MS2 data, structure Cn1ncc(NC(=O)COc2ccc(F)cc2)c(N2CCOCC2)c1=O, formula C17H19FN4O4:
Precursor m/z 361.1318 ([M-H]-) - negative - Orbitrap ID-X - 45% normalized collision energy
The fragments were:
111.024 999
139.038 26
151.019 21
163.038 55
209.103 104
210.087 74
249.098 21
303.125 61
361.131 37
